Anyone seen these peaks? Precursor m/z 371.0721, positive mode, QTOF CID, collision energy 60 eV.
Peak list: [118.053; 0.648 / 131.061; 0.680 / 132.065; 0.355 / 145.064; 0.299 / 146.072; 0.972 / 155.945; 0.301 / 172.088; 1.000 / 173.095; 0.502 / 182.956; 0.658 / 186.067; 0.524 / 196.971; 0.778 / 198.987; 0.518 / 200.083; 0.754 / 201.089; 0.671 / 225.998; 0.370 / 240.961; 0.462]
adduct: [M+H]+
formula: C14H19BrN4O3
fragments: 200.083 C11H10N3O+; 196.971 C7H6BrN2+; 182.956 C6H4BrN2+; 131.061 C8H7N2+; 118.053 C7H6N2+
smiles: CCOC(=O)c1nc(N2CCCN(C(N)=O)CC2)ccc1Br
